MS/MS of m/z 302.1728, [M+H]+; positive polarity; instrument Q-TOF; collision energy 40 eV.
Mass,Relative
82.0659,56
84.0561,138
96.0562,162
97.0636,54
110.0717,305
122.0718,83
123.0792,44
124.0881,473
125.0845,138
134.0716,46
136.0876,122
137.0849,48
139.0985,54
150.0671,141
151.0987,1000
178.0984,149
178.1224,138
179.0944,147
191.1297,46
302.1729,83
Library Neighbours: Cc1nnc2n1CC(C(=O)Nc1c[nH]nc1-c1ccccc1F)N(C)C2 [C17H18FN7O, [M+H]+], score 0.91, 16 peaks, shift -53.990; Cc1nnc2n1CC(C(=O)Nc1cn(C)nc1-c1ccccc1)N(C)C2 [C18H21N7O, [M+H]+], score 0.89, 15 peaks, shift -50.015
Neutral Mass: 301.1651
Formula: C14H19N7O
Smiles: CCc1ncc(NC(=O)C2Cn3c(C)nnc3CN2C)cn1
Name: N-(2-ethylpyrimidin-5-yl)-3,7-dimethyl-5H,6H,7H,8H-[1,2,4]triazolo[4,3-a]pyrazine-6-carboxamide
